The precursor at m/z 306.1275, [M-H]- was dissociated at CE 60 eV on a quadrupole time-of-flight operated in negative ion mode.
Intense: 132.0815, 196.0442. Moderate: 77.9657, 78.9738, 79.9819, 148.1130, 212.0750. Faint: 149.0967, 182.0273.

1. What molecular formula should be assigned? C15H21N3O2S
2. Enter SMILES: CC(NS(=O)(=O)c1ccc(C(C)(C)C)cc1)c1ncc[nH]1
3. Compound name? 4-tert-butyl-N-[(1R)-1-(1H-imidazol-2-yl)ethyl]benzene-1-sulfonamide
